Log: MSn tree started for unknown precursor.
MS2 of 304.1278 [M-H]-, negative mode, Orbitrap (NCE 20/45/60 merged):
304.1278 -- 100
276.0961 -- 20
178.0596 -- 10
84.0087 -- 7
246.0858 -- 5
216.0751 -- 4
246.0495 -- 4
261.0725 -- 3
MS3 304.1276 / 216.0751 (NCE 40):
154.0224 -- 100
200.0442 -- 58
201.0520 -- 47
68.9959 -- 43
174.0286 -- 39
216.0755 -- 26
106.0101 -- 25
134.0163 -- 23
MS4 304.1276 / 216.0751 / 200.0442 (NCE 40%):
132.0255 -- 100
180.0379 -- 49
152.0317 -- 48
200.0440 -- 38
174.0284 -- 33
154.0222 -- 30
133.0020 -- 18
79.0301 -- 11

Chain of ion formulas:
C13H17F3N3O2-, minus C4H8O2 gives C9H9F3N3-, minus CH4 gives C8H5F3N3-
- Best-fit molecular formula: C13H18F3N3O2
- Any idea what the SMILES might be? COCC1(C(=O)Nc2c(C)c(C(F)(F)F)nn2C)CCC1
